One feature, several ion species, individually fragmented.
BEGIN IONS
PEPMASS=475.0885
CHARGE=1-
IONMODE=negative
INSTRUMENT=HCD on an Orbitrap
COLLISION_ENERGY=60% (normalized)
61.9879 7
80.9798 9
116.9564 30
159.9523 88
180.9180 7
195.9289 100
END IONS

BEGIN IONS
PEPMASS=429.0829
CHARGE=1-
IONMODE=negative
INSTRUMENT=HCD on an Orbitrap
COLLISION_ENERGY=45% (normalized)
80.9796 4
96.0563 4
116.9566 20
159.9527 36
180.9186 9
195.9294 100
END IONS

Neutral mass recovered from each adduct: 430.0903 from 475.0885 as [M+HCOO]-; 430.0902 from 429.0829 as [M-H]-.
Q: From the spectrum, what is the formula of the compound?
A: C17H23ClN4O3S2
Q: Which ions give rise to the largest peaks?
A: from the [M+HCOO]- precursor, 80.9798 C4HS-
Q: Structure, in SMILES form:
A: Cc1cc(NC(=O)C2CCN(S(=O)(=O)c3ccc(Cl)s3)CC2)n(C(C)C)n1
